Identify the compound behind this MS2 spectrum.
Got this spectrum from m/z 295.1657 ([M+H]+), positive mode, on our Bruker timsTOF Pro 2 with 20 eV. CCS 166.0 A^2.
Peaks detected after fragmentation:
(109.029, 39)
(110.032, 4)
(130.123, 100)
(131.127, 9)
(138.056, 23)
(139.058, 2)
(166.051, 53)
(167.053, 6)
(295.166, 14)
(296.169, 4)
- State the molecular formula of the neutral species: C15H22N2O4
- Structure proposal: Cc1occc1C(=O)NCC(=O)N(CC)CC1CCOC1
